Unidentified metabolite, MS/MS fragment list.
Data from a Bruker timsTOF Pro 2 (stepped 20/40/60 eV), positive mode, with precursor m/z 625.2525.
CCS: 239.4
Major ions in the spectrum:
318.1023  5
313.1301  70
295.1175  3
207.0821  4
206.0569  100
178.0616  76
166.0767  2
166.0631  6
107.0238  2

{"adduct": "[2M+H]+", "formula": "C16H16N4O3", "name": "2-(5-cyano-3-ethyl-2,6-dioxo-1,2,3,6-tetrahydropyrimidin-1-yl)-N-(4-methylphenyl)acetamide", "smiles": "CCn1cc(C#N)c(=O)n(CC(=O)Nc2ccc(C)cc2)c1=O"}
